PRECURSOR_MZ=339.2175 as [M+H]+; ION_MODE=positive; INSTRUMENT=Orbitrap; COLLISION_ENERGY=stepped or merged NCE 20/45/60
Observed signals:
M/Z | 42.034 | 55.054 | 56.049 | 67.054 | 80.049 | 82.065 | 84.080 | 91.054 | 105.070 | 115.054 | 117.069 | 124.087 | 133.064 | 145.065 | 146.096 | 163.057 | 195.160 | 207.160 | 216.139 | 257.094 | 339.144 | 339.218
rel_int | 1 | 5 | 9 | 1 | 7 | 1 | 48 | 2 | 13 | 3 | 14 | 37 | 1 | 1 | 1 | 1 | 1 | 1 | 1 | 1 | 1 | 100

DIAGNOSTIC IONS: 84.080 = tetrahydropyridinium (piperidine type)
FORMULA: C20H26N4O
RDBE: 10
SMILES: Cc1cc(N(C)C2CCN(C(=O)CCc3ccccc3)CC2)ncn1
